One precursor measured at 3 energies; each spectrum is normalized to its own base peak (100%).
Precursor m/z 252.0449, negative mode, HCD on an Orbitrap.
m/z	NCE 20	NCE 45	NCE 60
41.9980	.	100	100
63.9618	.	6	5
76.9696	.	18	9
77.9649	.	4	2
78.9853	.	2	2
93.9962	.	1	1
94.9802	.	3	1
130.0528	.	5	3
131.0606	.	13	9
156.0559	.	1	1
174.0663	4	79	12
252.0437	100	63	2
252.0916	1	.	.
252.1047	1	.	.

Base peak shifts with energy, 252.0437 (C10H10N3O3S-) first, then 41.9980 (CNO-) at the top of the ramp.
1. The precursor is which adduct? [M-H]-
2. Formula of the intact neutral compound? C10H11N3O3S
3. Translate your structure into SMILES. Cc1[nH]nc2ccc(C(=O)NS(C)(=O)=O)cc12
